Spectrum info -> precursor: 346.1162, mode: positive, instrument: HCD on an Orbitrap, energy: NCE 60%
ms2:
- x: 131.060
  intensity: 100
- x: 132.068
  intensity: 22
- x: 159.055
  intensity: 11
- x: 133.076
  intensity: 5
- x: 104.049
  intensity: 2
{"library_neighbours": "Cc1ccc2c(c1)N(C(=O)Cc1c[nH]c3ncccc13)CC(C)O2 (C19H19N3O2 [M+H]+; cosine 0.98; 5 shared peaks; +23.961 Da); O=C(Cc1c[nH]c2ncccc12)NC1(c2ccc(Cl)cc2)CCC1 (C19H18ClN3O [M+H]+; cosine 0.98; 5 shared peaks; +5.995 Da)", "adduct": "[M+H]+", "neutral_mass": "345.1089", "formula": "C18H14F3N3O", "precursor_ion": "C18H15F3N3O+", "smiles": "O=C(Cc1c[nH]c2ncccc12)N1CCc2c1cccc2C(F)(F)F"}
